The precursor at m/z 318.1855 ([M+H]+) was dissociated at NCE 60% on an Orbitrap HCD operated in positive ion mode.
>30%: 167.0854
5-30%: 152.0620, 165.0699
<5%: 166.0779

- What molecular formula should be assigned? C22H23NO
- Proposed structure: CC(NCc1ccc(-c2ccccc2)cc1)C(O)c1ccccc1
